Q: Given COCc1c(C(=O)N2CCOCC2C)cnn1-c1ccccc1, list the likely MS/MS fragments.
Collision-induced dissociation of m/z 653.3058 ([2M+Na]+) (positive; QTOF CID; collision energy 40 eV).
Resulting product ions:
# INTENSE [over 30%]
166.0984, 338.1476
# MODERATE [5 to 30%]
135.0580
# FAINT [up to 5%]
284.1375
Ion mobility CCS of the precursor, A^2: 250.9
